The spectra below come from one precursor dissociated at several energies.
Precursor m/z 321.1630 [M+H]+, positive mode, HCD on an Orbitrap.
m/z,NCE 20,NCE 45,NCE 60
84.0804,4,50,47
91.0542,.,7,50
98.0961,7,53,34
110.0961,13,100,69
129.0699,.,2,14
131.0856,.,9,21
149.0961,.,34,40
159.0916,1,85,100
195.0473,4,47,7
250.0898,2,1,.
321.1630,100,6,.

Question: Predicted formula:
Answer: C17H24N2O2S
Question: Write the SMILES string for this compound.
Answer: O=S(=O)(c1ccc2c(c1)CCCC2)N1CC(N2CCCC2)C1
